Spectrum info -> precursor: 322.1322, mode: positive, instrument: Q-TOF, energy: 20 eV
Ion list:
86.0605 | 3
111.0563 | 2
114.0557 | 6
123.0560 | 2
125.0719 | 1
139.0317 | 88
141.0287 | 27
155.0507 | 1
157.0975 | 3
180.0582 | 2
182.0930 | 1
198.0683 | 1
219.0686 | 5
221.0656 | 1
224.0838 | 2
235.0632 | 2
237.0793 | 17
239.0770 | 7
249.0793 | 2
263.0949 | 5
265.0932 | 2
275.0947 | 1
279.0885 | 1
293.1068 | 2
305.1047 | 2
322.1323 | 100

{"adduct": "[M+H]+", "formula": "C16H20ClN3O2", "smiles": "Cc1cc(Cl)cc(CNC2COCC2Oc2cnn(C)c2)c1"}
